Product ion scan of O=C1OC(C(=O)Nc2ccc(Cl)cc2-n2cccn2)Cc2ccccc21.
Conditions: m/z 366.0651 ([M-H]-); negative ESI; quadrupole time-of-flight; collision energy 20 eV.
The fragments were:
strong (>30%): 192.0334 [C9H7ClN3-] 322.0754 [C18H13ClN3O-] 366.0659 [C19H13ClN3O3-]
medium (5-30%): 145.0289 [C9H5O2-] 173.0235 [C10H5O3-] 244.0284 [C12H7ClN3O-] 294.0813 [C17H13ClN3-]
weak (<5%): 286.0998 [C18H12N3O-] 304.0624
